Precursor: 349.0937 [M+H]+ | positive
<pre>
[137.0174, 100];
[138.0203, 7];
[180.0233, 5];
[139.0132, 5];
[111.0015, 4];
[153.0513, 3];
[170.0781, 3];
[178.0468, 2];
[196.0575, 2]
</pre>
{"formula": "C16H14F2N4OS", "precursor_ion": "C16H15F2N4OS+", "fragments": "180.0233 C7H6N3OS+, 153.0513 C9H7F2+", "smiles": "O=C(NCc1cn2ccsc2n1)N1CCc2c(F)cc(F)cc2C1", "instrument": "Bruker timsTOF Pro 2", "collision_energy": "40 eV", "ccs": "181.5"}
